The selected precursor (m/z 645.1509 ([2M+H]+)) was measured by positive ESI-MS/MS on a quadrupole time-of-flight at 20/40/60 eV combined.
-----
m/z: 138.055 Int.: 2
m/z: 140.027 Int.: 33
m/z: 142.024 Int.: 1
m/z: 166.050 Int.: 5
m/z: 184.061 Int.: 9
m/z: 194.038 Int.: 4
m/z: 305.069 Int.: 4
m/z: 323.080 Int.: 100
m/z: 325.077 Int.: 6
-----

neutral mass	322.0720
formula	C15H15ClN2O4
fragments	323.080 C15H16ClN2O4+, 184.061 C8H10NO4+, 140.027 C7H7ClN+
groups	carboxylic acid; amide; lactam; benzene ring; aryl chloride
smiles	O=C(NC1(C(=O)O)CC1)C1CC(=O)N(c2ccc(Cl)cc2)C1
